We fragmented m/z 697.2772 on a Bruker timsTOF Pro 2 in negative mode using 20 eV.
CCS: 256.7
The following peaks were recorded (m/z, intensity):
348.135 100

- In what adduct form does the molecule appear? [2M-H]-
- Which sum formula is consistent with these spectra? C20H19N3O3
- Give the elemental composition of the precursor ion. C40H37N6O6-
